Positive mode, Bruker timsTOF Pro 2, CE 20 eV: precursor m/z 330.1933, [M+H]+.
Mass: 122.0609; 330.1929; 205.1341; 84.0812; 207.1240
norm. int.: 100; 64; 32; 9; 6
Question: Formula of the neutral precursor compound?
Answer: C17H23N5O2
Question: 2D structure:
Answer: O(C)c1ccc(CN2CCCC(n3ccc(C(=O)NC)n3)C2)cn1
